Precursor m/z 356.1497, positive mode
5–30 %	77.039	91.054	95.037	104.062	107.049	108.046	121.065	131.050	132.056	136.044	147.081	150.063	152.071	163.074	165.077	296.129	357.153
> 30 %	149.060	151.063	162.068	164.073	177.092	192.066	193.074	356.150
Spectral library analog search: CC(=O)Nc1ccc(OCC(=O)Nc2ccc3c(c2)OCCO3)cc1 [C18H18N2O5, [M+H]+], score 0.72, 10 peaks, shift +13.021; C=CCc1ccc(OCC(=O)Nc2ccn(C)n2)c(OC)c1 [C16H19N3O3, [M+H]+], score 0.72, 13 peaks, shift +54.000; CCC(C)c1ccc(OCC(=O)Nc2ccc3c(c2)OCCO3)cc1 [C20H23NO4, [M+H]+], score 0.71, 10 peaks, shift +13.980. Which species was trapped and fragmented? [M+H]+. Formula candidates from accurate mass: C20H21NO5 (+1.3 ppm), C8H21F4N7O2S (+3.0 ppm), C12H26ClN5O3S (-5.8 ppm), C13H26FN3O3S2 (+6.9 ppm), C20H22ClN3O (-7.6 ppm); 63 CHNOPSFCl formulas within 10 ppm. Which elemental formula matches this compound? C20H21NO5. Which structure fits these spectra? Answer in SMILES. c12ccc(NC(=O)COc3ccc(C=CC)cc3OC)cc1OCCO2. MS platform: Bruker timsTOF Pro 2. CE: stepped 20/40/60 eV. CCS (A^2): 191.4.
